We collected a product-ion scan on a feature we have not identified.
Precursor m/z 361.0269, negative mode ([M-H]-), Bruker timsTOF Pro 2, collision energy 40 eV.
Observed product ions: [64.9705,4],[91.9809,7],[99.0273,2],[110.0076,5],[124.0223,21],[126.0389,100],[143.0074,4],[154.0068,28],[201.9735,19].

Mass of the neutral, [M-H]- basis: 361.0269 + 1.0073 = 362.0342 Da
Exam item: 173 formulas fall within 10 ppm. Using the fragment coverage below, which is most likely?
C8H11F4N6O2PS +1.1 ppm, 100%
C12H7FN8O3S -1.1 ppm, 100%
C12H15N2O7PS +1.2 ppm, 100%
C14H10F4N2O3S -1.8 ppm, 100%
C14H16ClFN2O2S2 +4.4 ppm, 100%
Fragment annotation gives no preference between C14H16ClFN2O2S2 and C12H7FN8O3S; C14H16ClFN2O2S2 is the formula (+4.4 ppm, RDBE 7).
Which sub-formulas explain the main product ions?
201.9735 C7H5ClNO2S-, loss of C7H10FNS
143.0074 C7H5ClF-, loss of C7H10N2O2S2
124.0223 C6H6NS-, loss of C8H9ClFNO2S
91.9809 CH2NO2S-, loss of C13H13ClFNS
64.9705 HO2S-, loss of C14H14ClFN2S
Solution: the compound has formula C14H16ClFN2O2S2 and SMILES CCc1cnc(CCNS(=O)(=O)Cc2cc(Cl)ccc2F)s1.
